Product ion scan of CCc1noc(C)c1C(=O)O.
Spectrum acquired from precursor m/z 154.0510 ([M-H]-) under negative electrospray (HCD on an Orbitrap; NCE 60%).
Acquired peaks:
40.0188;24
41.0028;6
52.0187;4
55.0184;42
64.0187;4
65.9979;100
82.0292;16
